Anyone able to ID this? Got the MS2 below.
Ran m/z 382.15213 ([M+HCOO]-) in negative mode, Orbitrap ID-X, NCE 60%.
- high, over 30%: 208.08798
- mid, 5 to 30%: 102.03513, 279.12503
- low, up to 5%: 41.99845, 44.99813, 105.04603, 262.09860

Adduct [M+HCOO]- -> M = 382.15213 - 44.9982 = 337.1539 Da
The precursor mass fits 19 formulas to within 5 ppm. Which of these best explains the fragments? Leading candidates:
C18H19N5O2 +0.2 ppm, 100%
C9H21FN9O2P -0.2 ppm, 100%
C10H20F5N5O2 +0.6 ppm, 86%
C10H23N7O4S +2.1 ppm, 90%
Parsimony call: C18H19N5O2 (+0.2 ppm, RDBE 12) beats C9H21FN9O2P, which covers the fragments equally but needs more heteroatom kinds.
Main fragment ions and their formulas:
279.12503 C16H15N4O-, loss of C3H5NO3
208.08798 C13H10N3-, loss of C6H10N2O4
102.03513 C7H4N-, loss of C12H16N4O4
41.99845 CNO-, loss of C18H20N4O3; cyanate
These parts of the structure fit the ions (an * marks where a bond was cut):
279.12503 *NCCC(=O)Nc1ccc(-n2ncc3ccccc32)cc1
208.08798 *Nc1ccc(-n2ncc3ccccc32)cc1
ID: CNC(=O)NCCC(=O)Nc1ccc(-n2ncc3ccccc32)cc1  FORMULA: C18H19N5O2
